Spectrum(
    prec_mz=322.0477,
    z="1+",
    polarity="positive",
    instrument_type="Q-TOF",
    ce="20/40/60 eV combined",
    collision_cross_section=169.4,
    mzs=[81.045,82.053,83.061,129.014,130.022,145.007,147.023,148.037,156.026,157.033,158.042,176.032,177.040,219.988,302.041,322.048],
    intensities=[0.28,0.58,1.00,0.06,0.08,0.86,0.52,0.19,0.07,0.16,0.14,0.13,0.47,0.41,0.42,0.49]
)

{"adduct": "[M+H]+", "candidate_formulas": "C11H10F3N3O3S (+2.9 ppm), C9H12F4NO5P (+4.7 ppm), C6H11ClF3N7OS (+5.6 ppm), C14H9F2N3O2S (+6.4 ppm), C13H9ClFN5O2 (-7.7 ppm); 84 CHNOPSFCl formulas within 10 ppm", "formula": "C11H10F3N3O3S", "fragments": "145.007 C4H5N2O2S+; 83.061 C4H7N2+; 82.053 C4H6N2+", "groups": "phenol, aniline nitrogen, sulfonamide, benzene ring, pyrazole, trifluoromethyl", "smiles": "Cc1[nH]ncc1S(=O)(=O)Nc1cc(C(F)(F)F)ccc1O"}
